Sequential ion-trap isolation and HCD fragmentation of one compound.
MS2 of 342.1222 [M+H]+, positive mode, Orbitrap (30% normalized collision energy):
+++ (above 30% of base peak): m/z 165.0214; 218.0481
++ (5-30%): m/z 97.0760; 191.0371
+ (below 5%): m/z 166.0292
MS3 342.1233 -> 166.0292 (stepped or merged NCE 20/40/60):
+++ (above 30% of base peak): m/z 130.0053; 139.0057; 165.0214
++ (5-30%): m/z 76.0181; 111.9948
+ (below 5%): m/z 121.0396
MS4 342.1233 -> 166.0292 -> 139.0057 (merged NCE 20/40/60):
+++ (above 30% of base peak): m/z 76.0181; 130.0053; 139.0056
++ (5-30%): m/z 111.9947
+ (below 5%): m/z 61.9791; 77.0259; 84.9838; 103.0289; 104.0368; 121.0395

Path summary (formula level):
C16H17ClN7+ -(C8H10N5)-> C8H7ClN2+ -(C2H3)-> C6H4ClN2+
1. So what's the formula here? C16H16ClN7
2. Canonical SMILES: c1c(Cn2ccnc2CC)nnn1Cc1cn2cc(Cl)ccc2n1
